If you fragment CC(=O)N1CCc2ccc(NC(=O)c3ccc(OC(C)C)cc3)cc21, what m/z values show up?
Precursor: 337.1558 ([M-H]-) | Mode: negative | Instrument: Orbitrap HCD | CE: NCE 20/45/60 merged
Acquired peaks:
337.1556:999 293.0928:729 251.0820:135 294.1012:93 250.0739:48 209.0840:46 208.0760:45 252.0902:36 41.9980:35 249.0660:30
